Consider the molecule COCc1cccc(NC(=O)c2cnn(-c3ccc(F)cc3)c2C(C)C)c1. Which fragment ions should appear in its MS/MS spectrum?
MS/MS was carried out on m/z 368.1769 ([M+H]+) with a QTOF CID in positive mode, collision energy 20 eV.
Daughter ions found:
major (above 30% of base peak): 336.1516 [C20H19FN3O+] | moderate (5-30%): 132.0453 229.0781 [C13H10FN2O+] 294.1053 [C17H13FN3O+] 368.1784 [C21H23FN3O2+]
